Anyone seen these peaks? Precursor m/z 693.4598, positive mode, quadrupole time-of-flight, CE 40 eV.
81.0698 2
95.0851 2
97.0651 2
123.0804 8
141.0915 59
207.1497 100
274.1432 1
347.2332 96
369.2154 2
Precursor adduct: [2M+H]+. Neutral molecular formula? C20H30N2O3. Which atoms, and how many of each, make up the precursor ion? C40H61N4O6+. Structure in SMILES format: CCC(C)NC(=O)c1ccc(NC(=O)CCC2CCCCO2)c(C)c1.
